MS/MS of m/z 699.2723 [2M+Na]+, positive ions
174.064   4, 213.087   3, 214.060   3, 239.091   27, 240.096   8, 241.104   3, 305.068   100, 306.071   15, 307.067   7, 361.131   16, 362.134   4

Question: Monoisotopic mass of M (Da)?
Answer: 338.1413
Question: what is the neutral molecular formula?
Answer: C15H22N4O3S
Question: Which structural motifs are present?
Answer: amide; sulfone; pyrazole
Question: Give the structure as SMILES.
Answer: Cn1ncc(C(=O)NCCS(=O)(=O)C(C)(C)C)c1-n1cccc1
Question: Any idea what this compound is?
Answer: 1-methyl-N-[2-(2-methylpropane-2-sulfonyl)ethyl]-5-(1H-pyrrol-1-yl)-1H-pyrazole-4-carboxamide
Question: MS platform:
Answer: Bruker timsTOF Pro 2
Question: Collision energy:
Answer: 60 eV
Question: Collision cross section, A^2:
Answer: 250.5
